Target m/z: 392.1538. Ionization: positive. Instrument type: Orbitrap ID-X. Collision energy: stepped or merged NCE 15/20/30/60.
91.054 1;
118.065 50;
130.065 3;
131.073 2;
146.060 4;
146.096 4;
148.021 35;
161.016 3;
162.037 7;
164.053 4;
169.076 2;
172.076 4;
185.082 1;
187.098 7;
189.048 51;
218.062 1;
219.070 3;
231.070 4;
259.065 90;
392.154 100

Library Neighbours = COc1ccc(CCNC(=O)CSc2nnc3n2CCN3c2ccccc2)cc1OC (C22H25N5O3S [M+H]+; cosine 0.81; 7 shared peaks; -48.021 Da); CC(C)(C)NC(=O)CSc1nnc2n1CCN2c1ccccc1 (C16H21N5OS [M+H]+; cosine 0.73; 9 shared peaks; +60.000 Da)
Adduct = [M+H]+
Candidate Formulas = C21H21N5OS (-0.4 ppm), C10H26FN7O4S2 (-1.7 ppm), C18H22FN5O2S (-3.3 ppm), C16H16F3N9 (-4.0 ppm); 55 CHNOPSFCl formulas within 5 ppm
Formula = C21H21N5OS
Rdbe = 14
Groups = amide; aniline nitrogen; thioether; benzene ring
Smiles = C1CCN(C(=O)CSc2nnc3n2CCN3c2ccccc2)c2ccccc21
